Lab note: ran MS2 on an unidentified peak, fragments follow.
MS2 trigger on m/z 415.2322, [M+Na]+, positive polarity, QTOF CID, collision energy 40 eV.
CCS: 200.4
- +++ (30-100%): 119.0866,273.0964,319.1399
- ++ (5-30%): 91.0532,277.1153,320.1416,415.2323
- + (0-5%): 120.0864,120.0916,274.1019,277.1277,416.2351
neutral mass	392.2424
precursor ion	C20H32N4NaO4+
fragments	319.1399 C15H19N4O4+; 273.0964 C11H14N4NaO3+
formula	C20H32N4O4
rdbe	7
groups	amide; carbamate; piperidine
smiles	O(CC)C(=O)NCC(=O)N1CCCC(Cc2nc(C3CCCCCC3)no2)C1
name	ethyl N-(2-{3-[(3-cycloheptyl-1,2,4-oxadiazol-5-yl)methyl]piperidin-1-yl}-2-oxoethyl)carbamate
